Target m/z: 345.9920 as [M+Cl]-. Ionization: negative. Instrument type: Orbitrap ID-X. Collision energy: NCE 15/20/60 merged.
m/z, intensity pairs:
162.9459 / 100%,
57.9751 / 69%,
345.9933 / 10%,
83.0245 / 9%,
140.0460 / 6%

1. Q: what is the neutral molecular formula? C12H13N3OS3
2. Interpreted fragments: 162.9459 C3H3N2S3-
3. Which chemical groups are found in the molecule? amide, thioether, benzene ring
4. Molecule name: 3-{[3-(methylsulfanyl)-1,2,4-thiadiazol-5-yl]sulfanyl}-N-phenylpropanamide
5. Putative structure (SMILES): CSc1nsc(SCCC(=O)Nc2ccccc2)n1
